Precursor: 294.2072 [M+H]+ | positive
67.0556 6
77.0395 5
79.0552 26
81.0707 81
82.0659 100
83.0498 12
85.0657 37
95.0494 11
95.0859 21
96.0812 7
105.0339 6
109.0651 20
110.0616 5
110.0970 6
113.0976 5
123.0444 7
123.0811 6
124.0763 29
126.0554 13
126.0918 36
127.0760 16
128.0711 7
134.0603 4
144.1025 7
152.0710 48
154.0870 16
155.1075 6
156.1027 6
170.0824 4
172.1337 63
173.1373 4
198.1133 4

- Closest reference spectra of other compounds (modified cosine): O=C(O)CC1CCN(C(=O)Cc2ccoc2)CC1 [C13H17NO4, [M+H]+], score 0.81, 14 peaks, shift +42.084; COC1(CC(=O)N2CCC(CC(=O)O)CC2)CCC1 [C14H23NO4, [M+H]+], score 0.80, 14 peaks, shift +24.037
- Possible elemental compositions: C10H27N7OS (+0.5 ppm), C17H27NO3 (+2.8 ppm), C11H28N5O2P (+6.3 ppm), C10H24FN7O2 (+8.1 ppm), C14H31NO3S (-8.7 ppm); 10 CHNOPSFCl formulas within 10 ppm
- Formula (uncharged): C17H27NO3
- Assign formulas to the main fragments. 172.1337 C9H18NO2+; 152.0710 C8H10NO2+; 85.0657 C5H9O+; 82.0659 C5H8N+; 81.0707 C6H9+
- Groups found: ester, amide, piperidine
- Proposed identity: ethyl 2-{1-[2-(cyclohex-1-en-1-yl)acetyl]piperidin-4-yl}acetate
- Annotation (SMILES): CCOC(=O)CC1CCN(C(=O)CC2=CCCCC2)CC1
- Instrument: Bruker timsTOF Pro 2
- Energy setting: 40 eV
- Collision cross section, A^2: 177.2
